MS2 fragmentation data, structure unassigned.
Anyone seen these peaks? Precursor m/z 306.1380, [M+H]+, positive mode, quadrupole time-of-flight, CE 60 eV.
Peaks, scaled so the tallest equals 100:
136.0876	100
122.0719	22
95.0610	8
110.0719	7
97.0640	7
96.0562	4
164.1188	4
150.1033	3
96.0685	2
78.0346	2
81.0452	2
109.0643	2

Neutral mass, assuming [M+H]+: 306.1380 - 1.0073 = 305.1307 Da.
27 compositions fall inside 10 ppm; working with C16H20ClN3O (+4.0 ppm; RDBE 8).
My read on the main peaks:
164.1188 C9H14N3+, loss of C7H7ClO
150.1033 C8H12N3+, loss of C8H9ClO
136.0876 C7H10N3+, loss of C9H11ClO
122.0719 C6H8N3+, loss of C10H13ClO
110.0719 C5H8N3+, loss of C11H13ClO
96.0562 C4H6N3+, loss of C12H15ClO
Formula C16H20ClN3O - structure c1(Cl)ccc(OCCCc2nnc3n2CCCC3)c(C)c1.
